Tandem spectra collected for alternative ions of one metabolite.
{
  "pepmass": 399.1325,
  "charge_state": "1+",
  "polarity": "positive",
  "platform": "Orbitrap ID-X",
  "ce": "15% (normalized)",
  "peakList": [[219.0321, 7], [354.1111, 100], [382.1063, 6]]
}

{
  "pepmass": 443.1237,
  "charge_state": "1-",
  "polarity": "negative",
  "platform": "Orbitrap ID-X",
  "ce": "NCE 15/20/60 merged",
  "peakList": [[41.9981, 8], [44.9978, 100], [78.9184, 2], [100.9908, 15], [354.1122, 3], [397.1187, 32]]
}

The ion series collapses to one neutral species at 398.1252 from 399.1325 as [M+H]+, 398.1255 from 443.1237 as [M+HCOO]-.
Determine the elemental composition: C19H19ClN6O2. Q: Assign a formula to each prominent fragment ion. from the [M+H]+ precursor, 382.1063 C19H17ClN5O2+, 354.1111 C18H17ClN5O+, 219.0321 C11H8ClN2O+. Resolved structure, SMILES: Cn1ncc2c1CCN(C(=O)c1ccc(Cn3cc(Cl)cn3)cc1)C2C(N)=O.
